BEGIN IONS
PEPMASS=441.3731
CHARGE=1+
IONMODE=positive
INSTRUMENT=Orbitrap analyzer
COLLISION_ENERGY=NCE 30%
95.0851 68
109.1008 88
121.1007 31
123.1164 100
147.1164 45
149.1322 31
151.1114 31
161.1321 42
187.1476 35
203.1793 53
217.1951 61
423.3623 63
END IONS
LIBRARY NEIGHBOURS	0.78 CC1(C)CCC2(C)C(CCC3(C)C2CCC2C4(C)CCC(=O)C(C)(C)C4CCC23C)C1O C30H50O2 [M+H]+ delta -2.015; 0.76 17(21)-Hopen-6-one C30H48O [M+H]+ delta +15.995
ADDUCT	[M+H-2H2O]+
CANDIDATE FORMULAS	C23H52N6O2S (-0.6 ppm), C30H52O4 (+0.8 ppm), C21H46F2N10 (-1.1 ppm), C24H53N4O3P (+3.0 ppm); 12 CHNOPSFCl formulas within 5 ppm
FORMULA	C30H52O4
FRAGMENTS	423.3623 C30H47O+; 217.1951 C16H25+; 203.1793 C15H23+; 161.1321 C12H17+; 147.1164 C11H15+; 123.1164 C9H15+; 109.1008 C8H13+; 95.0851 C7H11+
RDBE	5
NP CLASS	Terpenoids; Triterpenoids; Dammarane and Protostane triterpenoids
SMILES	OC1CC2(C)C(CC(O)C3C(C(C)(O)CCC=C(C)C)CCC32C)C2(C)CCC(O)C(C)(C)C12
NAME	Protopanaxatriol
MAIN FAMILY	Araliaceae
